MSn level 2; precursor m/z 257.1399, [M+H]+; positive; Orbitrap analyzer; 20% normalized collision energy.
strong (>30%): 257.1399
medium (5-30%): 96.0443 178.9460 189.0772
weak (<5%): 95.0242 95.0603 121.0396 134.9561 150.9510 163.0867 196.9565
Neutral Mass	256.1324
Formula	C14H16N4O
Groups	amide, pyridine, pyrazole
Smiles	c1cnccc1NC(=O)c1ccnn1C1CCCC1
